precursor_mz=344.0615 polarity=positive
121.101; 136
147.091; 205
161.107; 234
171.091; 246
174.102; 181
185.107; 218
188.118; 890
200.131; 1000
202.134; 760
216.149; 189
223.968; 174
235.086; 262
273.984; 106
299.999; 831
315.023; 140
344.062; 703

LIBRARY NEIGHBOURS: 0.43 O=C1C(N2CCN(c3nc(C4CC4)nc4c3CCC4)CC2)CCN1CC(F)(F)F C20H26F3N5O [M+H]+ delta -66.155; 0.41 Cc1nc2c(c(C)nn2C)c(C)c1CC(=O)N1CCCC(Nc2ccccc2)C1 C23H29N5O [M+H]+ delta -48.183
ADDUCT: [M+H]+
NEUTRAL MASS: 343.0545
FORMULA: C13H18IN3
FRAGMENTS: 315.023 C11H14IN3+; 299.999 C10H11IN3+; 216.149 C13H18N3+; 202.134 C12H16N3+; 200.131 C13H16N2+; 188.118 C11H14N3+; 185.107 C12H13N2+; 171.091 C11H11N2+
SMILES: CCC(CC)c1cc(C)nc2c(I)c(C)nn12
NAME: 3-iodo-2,5-dimethyl-7-(pentan-3-yl)pyrazolo[1,5-a]pyrimidine
INSTRUMENT: Orbitrap ID-X
COLLISION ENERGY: NCE 45
